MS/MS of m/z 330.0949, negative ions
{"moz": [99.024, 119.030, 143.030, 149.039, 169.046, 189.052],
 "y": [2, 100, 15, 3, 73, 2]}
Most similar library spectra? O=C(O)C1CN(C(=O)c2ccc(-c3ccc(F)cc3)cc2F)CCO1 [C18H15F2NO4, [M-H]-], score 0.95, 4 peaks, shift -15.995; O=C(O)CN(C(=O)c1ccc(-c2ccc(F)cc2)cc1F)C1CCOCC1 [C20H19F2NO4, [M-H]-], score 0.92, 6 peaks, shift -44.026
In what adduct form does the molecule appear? [M-H]-
Formulas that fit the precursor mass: C18H15F2NO3 (+0.5 ppm), C11H20F3N3OS2 (+6.6 ppm), C9H23ClN5O2PS (+7.0 ppm); 63 CHNOPSFCl formulas within 10 ppm
Elemental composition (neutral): C18H15F2NO3
Loss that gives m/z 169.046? C6H8FNO3
Structure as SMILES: O=C(O)C1CCN(C(=O)c2ccc(-c3ccc(F)cc3)cc2F)C1
Instrument: Bruker timsTOF Pro 2
Collision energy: 60 eV
CCS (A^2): 185.7
